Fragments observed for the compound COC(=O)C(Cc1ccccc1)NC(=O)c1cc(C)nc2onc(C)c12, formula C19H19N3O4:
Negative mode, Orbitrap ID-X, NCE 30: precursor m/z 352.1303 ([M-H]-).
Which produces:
Low abundance, 0-5%: 147.0553 [C8H7N2O-] 159.0552 [C9H7N2O-] 218.0558 [C10H8N3O3-] 276.1123 [C17H14N3O-]
Less abundant, 5-30%: 41.9980 [CNO-] 106.0290 175.0499 [C9H7N2O2-] 189.0416 [C10H7NO3-] 202.0607 [C10H8N3O2-] 261.0736 [C12H11N3O4-] 320.1020 [C18H14N3O3-]
Abundant, 30-100%: 185.0580
